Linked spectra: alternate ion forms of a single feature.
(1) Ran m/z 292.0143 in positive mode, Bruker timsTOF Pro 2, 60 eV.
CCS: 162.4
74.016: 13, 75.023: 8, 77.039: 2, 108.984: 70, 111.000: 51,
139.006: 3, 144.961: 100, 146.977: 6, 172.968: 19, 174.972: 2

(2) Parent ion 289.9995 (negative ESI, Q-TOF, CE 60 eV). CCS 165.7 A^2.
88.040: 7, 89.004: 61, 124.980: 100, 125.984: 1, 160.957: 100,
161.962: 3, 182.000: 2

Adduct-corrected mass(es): 291.0070 from 292.0143 as [M+H]+; 291.0068 from 289.9995 as [M-H]-.
Formula	C11H11Cl2NO4
Fragments	from the [M+H]+ precursor, 144.961 C6H3Cl2+; 111.000 C6H4Cl+; 108.984 C6H2Cl+; 75.023 C6H3+; 74.016 C6H2+
Smiles	CC(NC(=O)COc1ccc(Cl)cc1Cl)C(=O)O
Name	2-[2-(2,4-dichlorophenoxy)acetamido]propanoic acid
